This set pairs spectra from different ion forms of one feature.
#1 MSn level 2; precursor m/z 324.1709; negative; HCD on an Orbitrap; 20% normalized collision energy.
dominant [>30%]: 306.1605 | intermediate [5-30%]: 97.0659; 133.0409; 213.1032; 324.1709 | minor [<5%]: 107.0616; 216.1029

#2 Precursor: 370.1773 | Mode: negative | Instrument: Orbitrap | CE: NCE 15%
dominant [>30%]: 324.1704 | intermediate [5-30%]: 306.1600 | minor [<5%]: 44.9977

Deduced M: 325.1782 from 324.1709 as [M-H]-; 325.1791 from 370.1773 as [M+HCOO]-.
formula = C19H23N3O2
fragments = from the [M+HCOO]- precursor, 324.1704 C19H22N3O2-; 306.1600 C19H20N3O-
class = Anilides
smiles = Nc1ccccc1NC(=O)CCCCCC(=O)Nc1ccccc1
